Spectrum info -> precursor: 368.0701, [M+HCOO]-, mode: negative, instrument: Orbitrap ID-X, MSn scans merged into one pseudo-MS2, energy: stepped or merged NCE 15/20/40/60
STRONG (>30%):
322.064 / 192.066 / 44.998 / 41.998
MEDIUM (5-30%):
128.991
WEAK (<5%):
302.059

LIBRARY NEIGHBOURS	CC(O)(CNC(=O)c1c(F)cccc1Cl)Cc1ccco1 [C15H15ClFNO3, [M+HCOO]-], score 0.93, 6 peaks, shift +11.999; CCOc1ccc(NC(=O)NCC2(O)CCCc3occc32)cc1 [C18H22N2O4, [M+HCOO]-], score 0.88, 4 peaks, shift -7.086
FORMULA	C16H15ClFNO3
SMILES	O=C(NCC1(O)CCCc2occc21)c1c(F)cccc1Cl
